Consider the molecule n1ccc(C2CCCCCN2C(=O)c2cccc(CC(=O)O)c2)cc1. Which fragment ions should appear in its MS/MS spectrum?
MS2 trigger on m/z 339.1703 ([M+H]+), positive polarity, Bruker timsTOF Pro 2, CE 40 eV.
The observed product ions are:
mass 163.0400 abundance 999 label C9H7O3+
mass 176.1315 abundance 324 label C11H16N2+
mass 339.1703 abundance 179 label C20H23N2O3+
mass 175.1239 abundance 152 label C11H15N2+
mass 80.0500 abundance 126 label C5H6N+
mass 119.0501 abundance 89 label C8H7O+
mass 135.0450 abundance 83 label C8H7O2+
mass 107.0611 abundance 58 label C6H7N2+
